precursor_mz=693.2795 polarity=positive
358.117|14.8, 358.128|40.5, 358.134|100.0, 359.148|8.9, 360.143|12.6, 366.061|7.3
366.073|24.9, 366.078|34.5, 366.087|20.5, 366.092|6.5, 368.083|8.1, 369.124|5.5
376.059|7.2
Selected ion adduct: [2M+Na]+. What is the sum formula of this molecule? C17H19F2N3O2. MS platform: Bruker timsTOF Pro 2. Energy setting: 20 eV. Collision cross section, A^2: 247.5.
